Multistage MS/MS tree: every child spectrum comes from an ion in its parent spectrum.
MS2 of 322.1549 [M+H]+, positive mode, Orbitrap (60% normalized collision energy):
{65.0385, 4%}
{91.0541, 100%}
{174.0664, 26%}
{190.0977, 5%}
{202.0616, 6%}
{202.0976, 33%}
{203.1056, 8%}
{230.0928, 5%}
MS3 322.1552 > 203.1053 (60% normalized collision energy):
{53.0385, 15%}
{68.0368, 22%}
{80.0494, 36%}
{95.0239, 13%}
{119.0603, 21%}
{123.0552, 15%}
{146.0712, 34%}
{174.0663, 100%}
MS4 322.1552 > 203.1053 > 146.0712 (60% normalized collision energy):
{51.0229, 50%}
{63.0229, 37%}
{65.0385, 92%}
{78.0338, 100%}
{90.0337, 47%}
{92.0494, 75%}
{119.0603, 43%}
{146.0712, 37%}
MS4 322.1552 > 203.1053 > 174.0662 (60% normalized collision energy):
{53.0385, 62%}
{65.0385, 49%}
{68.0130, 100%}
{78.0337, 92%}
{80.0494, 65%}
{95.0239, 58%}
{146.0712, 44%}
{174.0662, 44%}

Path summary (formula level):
C19H20N3O2+ -(C8H7O)-> C11H13N3O+ -(C2H5)-> C9H8N3O+
Give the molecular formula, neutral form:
C19H19N3O2
Annotated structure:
CCn1ccnc(Nc2ccc(OCc3ccccc3)cc2)c1=O
